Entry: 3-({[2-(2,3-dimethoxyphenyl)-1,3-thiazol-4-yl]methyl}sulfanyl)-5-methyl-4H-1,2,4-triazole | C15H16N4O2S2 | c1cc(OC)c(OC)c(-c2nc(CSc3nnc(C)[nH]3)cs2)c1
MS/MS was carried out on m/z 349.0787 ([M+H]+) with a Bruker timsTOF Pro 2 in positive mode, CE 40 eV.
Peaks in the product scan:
234.0593 100
164.0713 58
219.0358 32
137.0606 16
200.0711 10
70.9958 8
201.0782 6
202.0330 6
190.0868 6
203.0402 6
191.0410 5
149.0476 5
218.0275 3
266.0322 3
163.0634 2
186.0553 2
174.0374 2
223.0122 2
